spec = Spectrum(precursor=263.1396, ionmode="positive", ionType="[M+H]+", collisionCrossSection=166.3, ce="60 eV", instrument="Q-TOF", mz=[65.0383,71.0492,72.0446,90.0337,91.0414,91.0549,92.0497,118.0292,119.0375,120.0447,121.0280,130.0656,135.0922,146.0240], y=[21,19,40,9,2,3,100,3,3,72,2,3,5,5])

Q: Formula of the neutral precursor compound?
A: C14H18N2O3
Q: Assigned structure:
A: C1COC(C(=O)Nc2ccc(C(=O)N(C)C)cc2)C1
